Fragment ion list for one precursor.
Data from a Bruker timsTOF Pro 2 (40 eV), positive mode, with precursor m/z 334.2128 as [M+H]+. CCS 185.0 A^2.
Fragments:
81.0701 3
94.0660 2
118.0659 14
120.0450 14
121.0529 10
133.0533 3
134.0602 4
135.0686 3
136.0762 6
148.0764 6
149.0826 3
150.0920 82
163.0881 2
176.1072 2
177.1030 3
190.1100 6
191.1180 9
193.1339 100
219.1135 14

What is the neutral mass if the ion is [M+H]+? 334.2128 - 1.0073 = 333.2055 Da.
Accurate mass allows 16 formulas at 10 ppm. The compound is C18H27N3O3 (+0.8 ppm, 7 rings plus double bonds).
Annotated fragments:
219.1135 C12H15N2O2+, loss of C6H13NO
193.1339 C11H17N2O+, loss of C7H11NO2
191.1180 C11H15N2O+, loss of C7H13NO2
150.0920 C9H12NO+, loss of C9H16N2O2
121.0529 C7H7NO+, loss of C11H21N2O2
120.0450 C7H6NO+, loss of C11H22N2O2
118.0659 C8H8N+, loss of C10H20N2O3
Answer: C18H27N3O3, COc1ccccc1N1CCN(C(=O)NC2CCOC2(C)C)CC1
